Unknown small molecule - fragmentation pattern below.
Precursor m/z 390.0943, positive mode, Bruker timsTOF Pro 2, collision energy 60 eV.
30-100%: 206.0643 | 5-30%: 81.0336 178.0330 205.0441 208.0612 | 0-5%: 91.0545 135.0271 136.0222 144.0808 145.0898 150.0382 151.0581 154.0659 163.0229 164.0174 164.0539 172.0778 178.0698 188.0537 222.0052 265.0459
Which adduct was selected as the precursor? [M+H]+
Which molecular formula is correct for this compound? C18H19N3O3S2
Structure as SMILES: CC(Sc1nc2sc3c(c2c(=O)[nH]1)CCCC3)C(=O)NCc1ccco1
